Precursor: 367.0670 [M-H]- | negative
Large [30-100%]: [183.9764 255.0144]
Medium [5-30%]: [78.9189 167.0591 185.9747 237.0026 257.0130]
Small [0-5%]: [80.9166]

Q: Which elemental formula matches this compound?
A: C16H21BrN2O3
Q: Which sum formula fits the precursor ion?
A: C16H20BrN2O3-
Q: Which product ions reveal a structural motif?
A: 78.9189 = bromide
Q: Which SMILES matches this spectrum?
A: Cc1cc(Br)ccc1NC(=O)CN(C)C(=O)C1CCOCC1
Q: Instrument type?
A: Bruker timsTOF Pro 2
Q: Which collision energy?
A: 40 eV
Q: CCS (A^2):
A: 181.0
